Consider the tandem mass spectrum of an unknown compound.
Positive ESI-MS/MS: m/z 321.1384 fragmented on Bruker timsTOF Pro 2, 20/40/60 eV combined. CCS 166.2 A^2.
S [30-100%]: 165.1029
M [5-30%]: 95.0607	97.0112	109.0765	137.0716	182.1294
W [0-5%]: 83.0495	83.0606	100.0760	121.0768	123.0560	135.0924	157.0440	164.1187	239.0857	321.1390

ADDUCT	[M+H]+
FORMULA	C15H20N4O2S
RDBE	8
SMILES	Cn1cc(C2OCCCC2NC(=O)NCc2ccsc2)cn1
NAME	1-[(2R,3S)-2-(1-methyl-1H-pyrazol-4-yl)oxan-3-yl]-3-[(thiophen-3-yl)methyl]urea
